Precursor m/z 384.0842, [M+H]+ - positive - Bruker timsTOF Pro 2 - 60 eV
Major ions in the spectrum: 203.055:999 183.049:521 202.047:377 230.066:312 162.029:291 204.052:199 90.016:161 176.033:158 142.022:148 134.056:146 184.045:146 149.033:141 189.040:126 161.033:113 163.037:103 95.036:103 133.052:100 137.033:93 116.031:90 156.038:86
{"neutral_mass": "383.0761", "precursor_ion": "C16H14ClF3N5O+", "fragments": "230.066 C8H7F3N5+", "formula": "C16H13ClF3N5O", "rdbe": "11", "smiles": "C(F)(F)(F)c1cc(N2CCOC(c3cccc(Cl)c3)C2)n2ncnc2n1"}
